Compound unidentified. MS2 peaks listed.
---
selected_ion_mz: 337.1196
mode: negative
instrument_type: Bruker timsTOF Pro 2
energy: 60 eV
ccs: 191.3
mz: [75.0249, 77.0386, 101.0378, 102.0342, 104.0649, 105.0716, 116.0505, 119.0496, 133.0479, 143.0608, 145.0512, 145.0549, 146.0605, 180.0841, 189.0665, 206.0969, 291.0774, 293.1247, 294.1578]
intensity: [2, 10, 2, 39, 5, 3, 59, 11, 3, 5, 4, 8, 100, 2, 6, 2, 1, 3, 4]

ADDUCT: [M-H]-
FORMULA: C19H18N2O4
RDBE: 12
SMILES: c1(C(=O)N2CCNC(=O)CC2c2ccccc2)ccc(C(=O)O)cc1
